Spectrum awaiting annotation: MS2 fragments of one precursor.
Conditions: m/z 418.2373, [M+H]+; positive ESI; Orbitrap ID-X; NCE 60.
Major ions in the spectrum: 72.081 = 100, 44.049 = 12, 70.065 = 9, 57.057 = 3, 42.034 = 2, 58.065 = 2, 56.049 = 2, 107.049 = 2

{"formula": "C27H31NO3", "groups": "phenol, alcohol, tertiary amine, benzene ring", "smiles": "CN(C)CCOc1ccc(C(=C(CCCO)c2ccccc2)c2ccc(O)cc2)cc1"}
